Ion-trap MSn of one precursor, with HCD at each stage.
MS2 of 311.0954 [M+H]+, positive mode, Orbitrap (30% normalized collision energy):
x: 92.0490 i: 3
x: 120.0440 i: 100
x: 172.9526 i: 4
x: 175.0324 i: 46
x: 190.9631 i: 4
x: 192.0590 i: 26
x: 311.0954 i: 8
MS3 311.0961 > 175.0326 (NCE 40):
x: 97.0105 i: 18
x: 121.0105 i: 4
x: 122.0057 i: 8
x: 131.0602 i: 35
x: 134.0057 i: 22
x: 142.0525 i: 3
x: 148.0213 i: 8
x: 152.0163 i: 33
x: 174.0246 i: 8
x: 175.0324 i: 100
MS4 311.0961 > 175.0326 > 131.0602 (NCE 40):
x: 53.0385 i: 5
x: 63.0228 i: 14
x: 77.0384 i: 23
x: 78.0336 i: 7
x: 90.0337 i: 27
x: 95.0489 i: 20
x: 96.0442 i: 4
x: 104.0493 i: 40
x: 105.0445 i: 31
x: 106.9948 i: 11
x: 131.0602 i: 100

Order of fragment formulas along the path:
C16H15N4OS+ -(C7H8N2O)-> C9H7N2S+ -(CS)-> C8H7N2+
Deduce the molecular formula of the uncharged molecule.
C16H14N4OS
Tentative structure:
O=C(Cc1cccnc1)NCc1nccnc1-c1ccsc1
